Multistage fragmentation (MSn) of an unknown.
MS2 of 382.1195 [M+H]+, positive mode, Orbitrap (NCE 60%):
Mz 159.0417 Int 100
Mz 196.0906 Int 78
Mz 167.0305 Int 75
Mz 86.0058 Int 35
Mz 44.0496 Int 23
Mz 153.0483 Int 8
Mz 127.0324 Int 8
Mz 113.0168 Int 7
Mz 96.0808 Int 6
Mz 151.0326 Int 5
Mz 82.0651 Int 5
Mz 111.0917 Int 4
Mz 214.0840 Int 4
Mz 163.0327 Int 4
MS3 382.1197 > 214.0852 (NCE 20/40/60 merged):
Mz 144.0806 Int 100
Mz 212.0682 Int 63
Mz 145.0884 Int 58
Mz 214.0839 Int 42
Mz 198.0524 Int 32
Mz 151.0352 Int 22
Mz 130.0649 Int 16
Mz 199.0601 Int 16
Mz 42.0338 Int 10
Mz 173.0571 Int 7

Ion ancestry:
C18H19F3N3OS+ -(C7H8N2OS)-> C11H11F3N+
1. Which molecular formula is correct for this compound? C18H18F3N3OS
2. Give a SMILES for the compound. C1C2CN(C(=O)Cc3ccc(C(F)(F)F)cc3)CC2CN1c1nccs1
